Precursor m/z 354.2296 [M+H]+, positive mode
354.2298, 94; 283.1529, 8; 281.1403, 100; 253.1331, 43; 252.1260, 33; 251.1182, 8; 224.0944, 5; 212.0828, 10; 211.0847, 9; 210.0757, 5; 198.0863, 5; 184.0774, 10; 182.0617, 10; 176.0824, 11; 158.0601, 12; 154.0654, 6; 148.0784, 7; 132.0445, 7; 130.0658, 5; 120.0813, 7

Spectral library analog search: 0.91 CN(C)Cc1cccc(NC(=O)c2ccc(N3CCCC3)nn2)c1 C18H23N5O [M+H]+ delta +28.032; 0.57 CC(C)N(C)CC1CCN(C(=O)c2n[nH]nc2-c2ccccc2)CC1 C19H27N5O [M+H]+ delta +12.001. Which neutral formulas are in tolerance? C20H27N5O (+2.2 ppm), C16H35NO5S (-3.6 ppm), C18H37Cl2NO (-8.2 ppm); 22 CHNOPSFCl formulas within 10 ppm. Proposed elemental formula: C20H27N5O. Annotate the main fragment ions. 281.1403 C16H17N4O+; 252.1260 C14H14N5+; 158.0601 C10H8NO+. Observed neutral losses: C4H11N (diethylamine) to 281.1403. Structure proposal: C(=O)(Nc1cccc(CN(CC)CC)c1)c1ccc(N2CCCC2)nn1. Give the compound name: N-{3-[(diethylamino)methyl]phenyl}-6-(pyrrolidin-1-yl)pyridazine-3-carboxamide. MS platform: Bruker timsTOF Pro 2. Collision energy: 20/40/60 eV combined. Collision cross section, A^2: 198.4.
